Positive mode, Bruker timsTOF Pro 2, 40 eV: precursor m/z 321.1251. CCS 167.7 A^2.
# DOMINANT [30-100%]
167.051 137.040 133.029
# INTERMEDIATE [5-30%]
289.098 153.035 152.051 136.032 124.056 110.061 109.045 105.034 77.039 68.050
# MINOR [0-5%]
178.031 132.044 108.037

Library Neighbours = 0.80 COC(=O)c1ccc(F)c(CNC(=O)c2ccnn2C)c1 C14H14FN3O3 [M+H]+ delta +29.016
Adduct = [M+H]+
Formula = C16H17FN2O4
Fragments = 167.051 C9H8FO2+, 152.051 C8H7FNO+, 137.040 C8H6FO+, 133.029 C8H5O2+, 110.061 C6H8NO+
Diagnostic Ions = 109.045 = fluorobenzyl; 105.034 = benzoyl; 77.039 = phenyl
Smiles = COC(=O)c1ccc(F)c(CNC(=O)Cc2c(C)noc2C)c1
